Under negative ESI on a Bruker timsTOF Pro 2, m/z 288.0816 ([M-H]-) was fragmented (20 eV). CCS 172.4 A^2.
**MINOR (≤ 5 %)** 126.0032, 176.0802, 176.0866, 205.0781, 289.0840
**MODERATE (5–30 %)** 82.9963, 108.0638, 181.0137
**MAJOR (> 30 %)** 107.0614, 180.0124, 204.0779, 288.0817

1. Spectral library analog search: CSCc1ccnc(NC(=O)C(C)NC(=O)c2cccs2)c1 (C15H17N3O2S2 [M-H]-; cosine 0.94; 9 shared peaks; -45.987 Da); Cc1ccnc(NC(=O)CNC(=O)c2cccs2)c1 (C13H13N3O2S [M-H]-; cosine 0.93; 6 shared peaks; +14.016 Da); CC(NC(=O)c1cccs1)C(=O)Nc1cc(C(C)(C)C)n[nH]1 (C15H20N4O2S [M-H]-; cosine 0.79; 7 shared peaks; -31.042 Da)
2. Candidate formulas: C22H11N (-0.9 ppm), C14H15N3O2S (+1.3 ppm), C9H10F3N7O (-3.5 ppm), C16H16ClNO2 (+6.6 ppm), C6H14ClF2N7O2 (+8.0 ppm); 42 CHNOPSFCl formulas within 10 ppm
3. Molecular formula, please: C14H15N3O2S
4. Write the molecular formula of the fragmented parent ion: C14H14N3O2S-
5. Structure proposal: Cc1ccnc(NC(=O)C(C)NC(=O)c2cccs2)c1
6. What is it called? N-(4-methylpyridin-2-yl)-2-[(thiophen-2-yl)formamido]propanamide
